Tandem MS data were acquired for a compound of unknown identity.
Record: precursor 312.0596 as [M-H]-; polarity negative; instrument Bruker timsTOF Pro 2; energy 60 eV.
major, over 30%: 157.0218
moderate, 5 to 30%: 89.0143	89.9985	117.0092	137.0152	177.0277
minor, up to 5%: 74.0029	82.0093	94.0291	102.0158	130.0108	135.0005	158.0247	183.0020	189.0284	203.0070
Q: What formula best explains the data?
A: C13H10F3N3O3
Q: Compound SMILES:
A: O=C(Cn1ccccc1=O)Nc1cc(C(F)(F)F)c[nH]c1=O
